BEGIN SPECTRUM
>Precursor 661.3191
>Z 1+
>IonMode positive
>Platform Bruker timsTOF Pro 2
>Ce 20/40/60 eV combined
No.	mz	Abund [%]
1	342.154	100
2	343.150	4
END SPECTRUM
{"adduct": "[2M+Na]+", "formula": "C15H21N5O3"}
